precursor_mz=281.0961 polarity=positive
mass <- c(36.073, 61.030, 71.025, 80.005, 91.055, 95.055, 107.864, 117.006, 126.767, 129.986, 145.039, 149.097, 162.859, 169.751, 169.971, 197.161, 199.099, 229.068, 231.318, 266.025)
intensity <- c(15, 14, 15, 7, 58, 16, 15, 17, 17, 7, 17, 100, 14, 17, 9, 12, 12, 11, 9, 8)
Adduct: [M+H]+
Neutral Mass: 280.0882
Formula: C13H16N2O3S
Fragments: 149.097 C10H13O+, 91.055 C7H7+
Groups: benzene ring, pyrazole
Name: 1-(5-ethoxy-2,4-dimethylbenzenesulfonyl)-1H-pyrazole
Smiles: CCOc1cc(S(=O)(=O)n2cccn2)c(C)cc1C
Instrument: Bruker timsTOF Pro 2
Collision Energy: stepped 20/40/60 eV
Ccs: 223.8
